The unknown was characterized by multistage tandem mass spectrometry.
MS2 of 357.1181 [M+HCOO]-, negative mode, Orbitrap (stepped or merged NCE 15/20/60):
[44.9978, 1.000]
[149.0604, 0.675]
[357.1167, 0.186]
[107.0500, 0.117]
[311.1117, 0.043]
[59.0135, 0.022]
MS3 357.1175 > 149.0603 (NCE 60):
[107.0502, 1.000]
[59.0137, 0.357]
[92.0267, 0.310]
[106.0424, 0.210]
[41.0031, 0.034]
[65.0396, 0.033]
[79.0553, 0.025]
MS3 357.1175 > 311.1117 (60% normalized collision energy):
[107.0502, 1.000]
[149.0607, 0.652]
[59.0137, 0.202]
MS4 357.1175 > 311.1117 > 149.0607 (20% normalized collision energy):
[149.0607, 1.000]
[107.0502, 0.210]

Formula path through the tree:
C16H21O9- -(C7H12O7)-> C9H9O2-
C16H21O9- -(CH2O2)-> C15H19O7- -(C6H10O5)-> C9H9O2-
- Determine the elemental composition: C15H20O7
- Based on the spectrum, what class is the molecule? Organooxygen compounds / Carbohydrates and carbohydrate conjugates
- Putative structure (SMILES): CC(=O)c1c(C)cccc1OC1OC(CO)C(O)C(O)C1O
- Name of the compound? Juniperoside III
